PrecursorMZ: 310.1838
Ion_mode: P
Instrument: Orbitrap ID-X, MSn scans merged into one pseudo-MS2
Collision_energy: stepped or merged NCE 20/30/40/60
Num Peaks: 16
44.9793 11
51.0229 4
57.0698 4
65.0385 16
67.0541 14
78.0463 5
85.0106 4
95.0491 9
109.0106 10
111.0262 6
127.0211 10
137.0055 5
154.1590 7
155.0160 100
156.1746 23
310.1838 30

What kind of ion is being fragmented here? [M+H]+
Uncharged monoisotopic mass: 309.1763
Formula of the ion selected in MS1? C17H28NO2S+
Write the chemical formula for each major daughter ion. 156.1746 C10H22N+; 155.0160 C7H7O2S+; 65.0385 C5H5+
What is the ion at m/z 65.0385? C5H5+
Loss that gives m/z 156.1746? C7H6O2S
MolecularFormula: C17H27NO2S
In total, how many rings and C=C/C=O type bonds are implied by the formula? 5
What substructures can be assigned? carboxylic acid; tertiary amine; thiophene
Translate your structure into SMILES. CC(C)(C)C1CCCN(Cc2cc(C(=O)O)sc2C)CC1
